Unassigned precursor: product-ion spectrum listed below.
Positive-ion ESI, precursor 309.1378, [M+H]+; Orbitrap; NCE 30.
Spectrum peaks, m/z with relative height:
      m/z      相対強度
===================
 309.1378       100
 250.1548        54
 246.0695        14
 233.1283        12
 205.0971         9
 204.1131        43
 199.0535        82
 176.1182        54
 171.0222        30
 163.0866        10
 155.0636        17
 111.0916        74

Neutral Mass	308.1307
Precursor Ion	C14H21N4O2S+
Fragments	250.1548 C13H20N3O2+; 204.1131 C11H14N3O+; 199.0535 C8H11N2O2S+; 176.1182 C10H14N3+; 111.0916 C6H11N2+
Formula	C14H20N4O2S
Smiles	CCOC(=O)C1=C(C)NC(=S)NC1c1cn(CC)nc1C
